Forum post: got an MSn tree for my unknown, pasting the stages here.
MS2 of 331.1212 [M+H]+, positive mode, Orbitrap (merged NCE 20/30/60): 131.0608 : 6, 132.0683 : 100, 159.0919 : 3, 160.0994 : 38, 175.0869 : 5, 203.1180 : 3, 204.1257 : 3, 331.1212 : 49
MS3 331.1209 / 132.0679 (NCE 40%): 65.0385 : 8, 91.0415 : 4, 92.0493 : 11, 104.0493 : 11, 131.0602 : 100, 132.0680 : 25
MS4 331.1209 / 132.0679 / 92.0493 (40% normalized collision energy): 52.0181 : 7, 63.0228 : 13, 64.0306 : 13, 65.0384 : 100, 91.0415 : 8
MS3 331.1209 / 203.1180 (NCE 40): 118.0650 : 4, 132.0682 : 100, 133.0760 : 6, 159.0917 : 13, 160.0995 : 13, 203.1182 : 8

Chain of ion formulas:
C18H20ClN2O2+, minus C10H12ClO2 gives C8H8N2+, minus C2H2N gives C6H6N+
C18H20ClN2O2+, minus C6H5ClO gives C12H15N2O+
FORMULA	C18H19ClN2O2
SMILES	CCOCCn1c(COc2ccc(Cl)cc2)nc2ccccc21
